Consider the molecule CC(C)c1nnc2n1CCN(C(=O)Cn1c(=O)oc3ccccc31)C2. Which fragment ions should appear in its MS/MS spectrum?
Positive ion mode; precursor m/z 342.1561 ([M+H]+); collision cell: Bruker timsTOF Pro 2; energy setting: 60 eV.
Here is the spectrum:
77.0401: I = 100 (C6H5+), 165.1144: I = 43 (C8H13N4+), 148.0402: I = 31 (C8H6NO2+), 138.1035: I = 23 (C7H12N3+), 124.0875: I = 19 (C6H10N3+), 104.0506: I = 14 (C7H6N+), 151.0987: I = 10 (C7H11N4+), 125.0956: I = 8, 112.0875: I = 6 (C5H10N3+), 96.0565: I = 5 (C4H6N3+), 111.0798: I = 5, 167.1292: I = 4 (C8H15N4+)
Collision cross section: 177.2
